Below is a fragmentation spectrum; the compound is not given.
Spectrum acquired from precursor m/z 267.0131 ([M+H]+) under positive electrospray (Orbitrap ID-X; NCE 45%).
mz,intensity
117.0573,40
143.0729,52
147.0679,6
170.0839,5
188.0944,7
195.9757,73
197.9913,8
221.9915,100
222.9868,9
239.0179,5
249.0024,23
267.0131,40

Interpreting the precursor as [M+H]+ gives M = 267.0131 - 1.0073, i.e. 266.0058 Da.
The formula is C11H11BrN2O (+1.3 ppm, RDBE 7).
Fragment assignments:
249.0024 C11H10BrN2+, loss of water (H2O)
221.9915 C10H9BrN+, loss of formamide (or NH3 + CO) (CH3NO)
195.9757 C8H7BrN+, loss of C3H5NO
143.0729 C10H9N+, loss of CH3BrNO
117.0573 C8H7N+, loss of C3H5BrNO
Verdict: N1=C(C)c2ccc(Br)cc2NC(=O)C1C (formula C11H11BrN2O).
